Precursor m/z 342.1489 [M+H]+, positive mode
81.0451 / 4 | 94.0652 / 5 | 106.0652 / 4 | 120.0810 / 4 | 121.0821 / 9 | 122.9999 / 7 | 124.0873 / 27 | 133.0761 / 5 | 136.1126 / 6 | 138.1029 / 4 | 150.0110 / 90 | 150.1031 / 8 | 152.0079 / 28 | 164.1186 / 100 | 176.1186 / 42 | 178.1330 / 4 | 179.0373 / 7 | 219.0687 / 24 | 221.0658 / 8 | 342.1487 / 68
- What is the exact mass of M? 341.1407
- Which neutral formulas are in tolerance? C13H17F2N7O2 (+1.3 ppm), C18H20ClN5 (+2.6 ppm), C12H22ClF2N5O2 (-4.1 ppm), C12H21F2N3O6 (+5.2 ppm), C15H24ClN5S (-7.2 ppm); 54 CHNOPSFCl formulas within 10 ppm
- Give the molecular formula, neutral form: C18H20ClN5
- The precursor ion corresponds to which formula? C18H21ClN5+
- Product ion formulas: 219.0687 C12H12ClN2+, 176.1186 C10H14N3+, 164.1186 C9H14N3+, 150.0110 C8H5ClN+, 124.0873 C6H10N3+
- Annotated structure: CN(C)c1ccc(C2CCCN2Cc2ccc(C#N)cc2Cl)nn1
- Which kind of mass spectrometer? Bruker timsTOF Pro 2
- Which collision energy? 20/40/60 eV combined
- CCS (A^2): 174.8
